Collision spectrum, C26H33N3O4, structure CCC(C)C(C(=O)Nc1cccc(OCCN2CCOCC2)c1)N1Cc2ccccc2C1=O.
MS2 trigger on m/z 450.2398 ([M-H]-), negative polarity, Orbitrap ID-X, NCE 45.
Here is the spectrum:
mz	int	Ion
41.9980	0.23	CNO-
97.0650	0.17	C6H9O-
107.0367	0.26	C6H5NO-
108.0446	0.39	C6H6NO-
114.0915	0.08	C6H12NO-
132.0446	0.46	C8H6NO-
134.0236	0.23	C7H4NO2-
200.1066	0.26	C13H14NO-
202.1223	0.26	C13H16NO-
221.1279	1.00	C12H17N2O2-
222.0544	0.40
336.1459	0.24	C20H20N2O3-
